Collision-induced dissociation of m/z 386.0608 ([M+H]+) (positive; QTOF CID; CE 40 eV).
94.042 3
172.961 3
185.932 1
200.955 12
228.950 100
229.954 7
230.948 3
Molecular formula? C16H20BrNO5. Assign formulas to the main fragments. 228.950 C8H6BrO3+, 200.955 C7H6BrO2+, 172.961 C6H6BrO+. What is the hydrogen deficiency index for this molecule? 7. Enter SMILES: CCCOc1c(Br)cc(C(=O)N2CCCC2C(=O)O)cc1OC. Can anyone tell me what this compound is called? 1-(3-bromo-5-methoxy-4-propoxybenzoyl)pyrrolidine-2-carboxylic acid.
